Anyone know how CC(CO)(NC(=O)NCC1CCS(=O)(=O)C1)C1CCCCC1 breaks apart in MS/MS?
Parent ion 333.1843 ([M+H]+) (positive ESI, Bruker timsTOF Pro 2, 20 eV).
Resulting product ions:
intense (> 30 %): 150.059 [C5H12NO2S+] 193.065
moderate (5–30 %): 123.118 [C9H15+] 158.154 [C9H20NO+] 176.038 [C6H10NO3S+] 184.134 [C10H18NO2+] 195.061 333.184 [C15H29N2O4S+]
faint (≤ 5 %): 81.070 [C6H9+] 133.032 [C5H9O2S+] 152.055
Collision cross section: 179.6
